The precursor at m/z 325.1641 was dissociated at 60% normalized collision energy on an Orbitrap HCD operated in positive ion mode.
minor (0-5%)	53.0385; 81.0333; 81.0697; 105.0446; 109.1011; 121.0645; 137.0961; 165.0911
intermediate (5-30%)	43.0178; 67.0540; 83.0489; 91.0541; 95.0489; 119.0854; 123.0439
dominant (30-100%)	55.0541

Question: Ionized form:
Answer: [M+H]+
Question: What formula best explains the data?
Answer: C17H24O6
Question: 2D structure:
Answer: CC=C(C)C(=O)OC1C=C(CO)C(=O)C(OC(C)=O)C1C(C)C
